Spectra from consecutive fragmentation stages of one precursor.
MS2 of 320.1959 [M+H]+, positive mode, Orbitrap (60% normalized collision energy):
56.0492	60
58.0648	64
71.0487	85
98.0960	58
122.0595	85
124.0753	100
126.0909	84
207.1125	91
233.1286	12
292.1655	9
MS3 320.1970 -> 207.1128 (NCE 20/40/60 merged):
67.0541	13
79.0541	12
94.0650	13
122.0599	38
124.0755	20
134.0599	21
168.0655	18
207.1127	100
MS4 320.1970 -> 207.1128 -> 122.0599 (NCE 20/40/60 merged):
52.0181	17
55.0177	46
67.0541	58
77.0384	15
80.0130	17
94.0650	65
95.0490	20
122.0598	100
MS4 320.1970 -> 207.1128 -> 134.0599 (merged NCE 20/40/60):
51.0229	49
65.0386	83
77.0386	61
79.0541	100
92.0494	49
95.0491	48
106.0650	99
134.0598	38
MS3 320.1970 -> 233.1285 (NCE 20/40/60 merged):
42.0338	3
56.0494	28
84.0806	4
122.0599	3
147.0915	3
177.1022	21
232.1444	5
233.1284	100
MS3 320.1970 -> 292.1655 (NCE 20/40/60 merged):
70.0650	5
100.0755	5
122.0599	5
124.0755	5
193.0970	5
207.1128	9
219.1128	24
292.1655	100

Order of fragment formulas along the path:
C17H26N3O3+ -(C6H11NO)-> C11H15N2O2+ -(C4H7NO)-> C7H8NO+
C17H26N3O3+ -(C6H11NO)-> C11H15N2O2+ -(C3H7NO)-> C8H8NO+
C17H26N3O3+ -(C4H9NO)-> C13H17N2O2+
C17H26N3O3+ -(C2H4)-> C15H22N3O3+
Predicted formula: C17H25N3O3. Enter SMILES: c1(C(=O)N2CCCN(C3CCOC3)CC2)noc2c1CCCC2.
